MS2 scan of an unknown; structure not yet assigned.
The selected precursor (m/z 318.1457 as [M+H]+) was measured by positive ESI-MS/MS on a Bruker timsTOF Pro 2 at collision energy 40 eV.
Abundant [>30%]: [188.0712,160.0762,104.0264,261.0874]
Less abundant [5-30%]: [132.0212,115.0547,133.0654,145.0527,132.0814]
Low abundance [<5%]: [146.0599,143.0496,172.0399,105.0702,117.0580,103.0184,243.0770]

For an [M+H]+ ion, the uncharged species has mass 318.1457 - 1.0073 = 317.1384 Da.
Accurate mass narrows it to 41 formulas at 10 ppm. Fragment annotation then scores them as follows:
C16H19N3O4 +2.7 ppm, 99%
C10H20N7O3P +6.0 ppm, 98%
C9H16FN9O3 +7.6 ppm, 100%
C11H17F2N7O2 -8.7 ppm, 87%
Coverage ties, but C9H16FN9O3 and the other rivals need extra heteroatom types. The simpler C16H19N3O4 is right (+2.7 ppm; RDBE 9).
Candidate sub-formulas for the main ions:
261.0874 C13H13N2O4+, loss of C3H7N
188.0712 C11H10NO2+, loss of C5H10N2O2
160.0762 C10H10NO+, loss of C6H10N2O3
145.0527 C9H7NO+, loss of C7H13N2O3
132.0814 C9H10N+, loss of C7H10N2O4
Thus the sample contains 4-[4-(cyclopropylcarbamoyl)benzoyl]morpholine-2-carboxamide (C16H19N3O4), drawn as NC(=O)C1CN(C(=O)c2ccc(C(=O)NC3CC3)cc2)CCO1.
